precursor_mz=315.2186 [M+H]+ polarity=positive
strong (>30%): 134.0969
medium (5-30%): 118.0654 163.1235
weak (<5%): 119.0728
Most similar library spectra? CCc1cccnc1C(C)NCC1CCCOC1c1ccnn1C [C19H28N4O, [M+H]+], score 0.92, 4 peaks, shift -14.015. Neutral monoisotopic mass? 314.2107. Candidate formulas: C18H26N4O (+2.1 ppm), C16H31N2O2P (-3.2 ppm), C13H26F4N4 (+6.2 ppm), C11H23FN10 (+7.0 ppm); 13 CHNOPSFCl formulas within 10 ppm. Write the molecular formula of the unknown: C18H26N4O. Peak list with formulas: 163.1235 C10H15N2+, 134.0969 C9H12N+, 118.0654 C8H8N+. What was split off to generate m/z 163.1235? C8H12N2O. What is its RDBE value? 8. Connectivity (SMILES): CCc1cccnc1C(C)NCC1CCOC1c1cnn(C)c1. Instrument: Bruker timsTOF Pro 2. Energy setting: 40 eV. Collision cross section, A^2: 178.4.
